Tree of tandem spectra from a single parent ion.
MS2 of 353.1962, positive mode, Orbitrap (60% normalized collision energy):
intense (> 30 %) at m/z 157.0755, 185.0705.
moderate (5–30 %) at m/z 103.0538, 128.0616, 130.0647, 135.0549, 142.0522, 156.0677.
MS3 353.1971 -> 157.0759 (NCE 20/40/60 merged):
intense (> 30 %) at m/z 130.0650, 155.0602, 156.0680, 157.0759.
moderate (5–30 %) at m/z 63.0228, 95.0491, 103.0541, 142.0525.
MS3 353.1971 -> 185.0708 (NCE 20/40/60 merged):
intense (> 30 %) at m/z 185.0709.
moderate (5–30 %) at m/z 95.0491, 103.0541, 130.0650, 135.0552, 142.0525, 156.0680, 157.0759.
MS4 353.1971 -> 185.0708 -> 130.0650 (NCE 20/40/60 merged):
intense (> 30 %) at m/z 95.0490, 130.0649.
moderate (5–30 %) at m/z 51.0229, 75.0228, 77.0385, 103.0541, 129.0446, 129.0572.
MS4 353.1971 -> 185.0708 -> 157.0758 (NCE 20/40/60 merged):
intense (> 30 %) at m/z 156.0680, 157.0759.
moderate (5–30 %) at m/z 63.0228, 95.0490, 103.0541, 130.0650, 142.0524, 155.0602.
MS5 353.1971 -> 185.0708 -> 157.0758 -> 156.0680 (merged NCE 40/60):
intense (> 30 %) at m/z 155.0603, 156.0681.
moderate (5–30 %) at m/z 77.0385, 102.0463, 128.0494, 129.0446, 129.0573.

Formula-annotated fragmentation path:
C20H25N4O2+ -(C10H16N2O2)-> C10H9N2+
C20H25N4O2+ -(C9H16N2O)-> C11H9N2O+ -(C2HNO)-> C9H8N+
C20H25N4O2+ -(C9H16N2O)-> C11H9N2O+ -(CO)-> C10H9N2+ -(H)-> C10H8N2+
Question: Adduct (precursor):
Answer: [M+H]+
Question: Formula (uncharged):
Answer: C20H24N4O2
Question: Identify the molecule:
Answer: N-{1-[4-(4-methyl-1H-pyrazol-1-yl)benzoyl]piperidin-4-yl}cyclopropanecarboxamide
Question: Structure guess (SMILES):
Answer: c1(-n2cc(C)cn2)ccc(C(=O)N2CCC(NC(=O)C3CC3)CC2)cc1
